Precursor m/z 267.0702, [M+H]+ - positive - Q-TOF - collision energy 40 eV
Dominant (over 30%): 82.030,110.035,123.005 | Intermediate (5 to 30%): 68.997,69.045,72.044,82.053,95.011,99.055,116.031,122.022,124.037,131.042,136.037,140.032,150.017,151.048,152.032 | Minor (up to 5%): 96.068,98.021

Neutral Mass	266.0627
Precursor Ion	C8H10F3N4O3+
Fragments	123.005 C4H2F3O+; 110.035 C4H4N3O+; 95.011 C3H2F3+
Formula	C8H9F3N4O3
Rdbe	5
Groups	carboxylic acid; amide; trifluoromethyl
Smiles	C(=O)(NC(CC(=O)O)C(F)(F)F)c1cn(C)nn1
